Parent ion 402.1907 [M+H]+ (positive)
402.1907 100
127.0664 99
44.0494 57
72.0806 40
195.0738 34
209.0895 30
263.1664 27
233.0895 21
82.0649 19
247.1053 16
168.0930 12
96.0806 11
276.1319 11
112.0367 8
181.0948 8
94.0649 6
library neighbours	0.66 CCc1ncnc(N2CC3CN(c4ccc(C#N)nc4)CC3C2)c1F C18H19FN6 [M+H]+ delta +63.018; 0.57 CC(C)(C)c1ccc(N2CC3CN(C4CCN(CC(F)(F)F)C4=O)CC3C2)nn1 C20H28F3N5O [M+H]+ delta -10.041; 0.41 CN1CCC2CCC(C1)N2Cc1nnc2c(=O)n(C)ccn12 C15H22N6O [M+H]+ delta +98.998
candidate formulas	C18H23F4N5O (-1.1 ppm), C16H28N5O5P (+1.5 ppm), C23H28FNO2S (+2.4 ppm), C16H36NO4PS2 (+2.7 ppm), C23H23N5O2 (-4.4 ppm); 41 CHNOPSFCl formulas within 5 ppm
formula	C18H23F4N5O
fragments	209.0895 C8H12F3N2O+, 195.0738 C7H10F3N2O+, 127.0664 C6H8FN2+, 72.0806 C4H10N+, 44.0494 C2H6N+
smiles	CCc1ncnc(N2CC3CN(C4CCN(CC(F)(F)F)C4=O)CC3C2)c1F
instrument	Orbitrap ID-X
collision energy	NCE 45
